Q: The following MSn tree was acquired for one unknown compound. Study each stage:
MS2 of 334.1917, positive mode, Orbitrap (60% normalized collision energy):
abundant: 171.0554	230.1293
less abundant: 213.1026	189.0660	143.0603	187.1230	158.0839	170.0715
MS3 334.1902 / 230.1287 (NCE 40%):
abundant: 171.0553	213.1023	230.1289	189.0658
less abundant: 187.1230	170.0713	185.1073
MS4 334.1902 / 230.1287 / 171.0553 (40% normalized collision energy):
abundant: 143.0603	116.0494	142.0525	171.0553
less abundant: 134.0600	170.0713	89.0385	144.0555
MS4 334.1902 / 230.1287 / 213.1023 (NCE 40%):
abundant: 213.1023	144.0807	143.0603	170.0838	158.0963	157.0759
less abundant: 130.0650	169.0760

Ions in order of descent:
C21H24N3O+, minus C8H8 gives C13H16N3O+, minus C3H9N gives C10H7N2O+
C21H24N3O+, minus C8H8 gives C13H16N3O+, minus H3N gives C13H13N2O+
What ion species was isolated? [M+H]+
What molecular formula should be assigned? C21H23N3O
Candidate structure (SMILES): CCCn1cc(-c2ccncc2)cc1C(=O)NC(C)c1ccccc1
State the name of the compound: N-(1-PHENYLETHYL)-1-PROPYL-4-(PYRIDIN-4-YL)-1H-PYRROLE-2-CARBOXAMIDE
